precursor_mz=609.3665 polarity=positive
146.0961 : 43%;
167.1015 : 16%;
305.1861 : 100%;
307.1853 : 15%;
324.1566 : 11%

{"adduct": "[2M+H]+", "neutral_mass": "304.1787", "formula": "C17H24N2O3", "fragments": "305.1861 C17H25N2O3+; 146.0961 C10H12N+", "rdbe": "7", "smiles": "CC(C)CC(NC(=O)C1(c2cccnc2)CCCC1)C(=O)O", "instrument": "Bruker timsTOF Pro 2", "collision_energy": "20/40/60 eV combined", "ccs": "240.9"}
